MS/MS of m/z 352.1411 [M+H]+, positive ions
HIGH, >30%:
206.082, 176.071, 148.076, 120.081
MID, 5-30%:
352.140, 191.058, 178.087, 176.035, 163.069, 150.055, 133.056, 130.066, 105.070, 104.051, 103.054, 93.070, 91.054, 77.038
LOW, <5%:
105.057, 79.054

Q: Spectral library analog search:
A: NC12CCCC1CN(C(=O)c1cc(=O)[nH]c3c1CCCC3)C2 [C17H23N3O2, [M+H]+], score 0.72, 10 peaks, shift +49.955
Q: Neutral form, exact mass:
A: 351.1331
Q: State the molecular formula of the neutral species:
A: C18H17N5O3
Q: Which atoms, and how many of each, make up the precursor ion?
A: C18H18N5O3+
Q: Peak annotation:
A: 206.082 C11H12NO3+, 178.087 C10H12NO2+, 176.071 C10H10NO2+, 148.076 C9H10NO+, 120.081 C8H10N+
Q: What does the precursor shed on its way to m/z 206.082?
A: C7H6N4
Q: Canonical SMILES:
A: Cc1cc2c(cc1NC(=O)C(C)n1nnc(-c3ccccc3)n1)OCO2
Q: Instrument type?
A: Bruker timsTOF Pro 2
Q: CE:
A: 20/40/60 eV combined
Q: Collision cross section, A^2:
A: 187.1
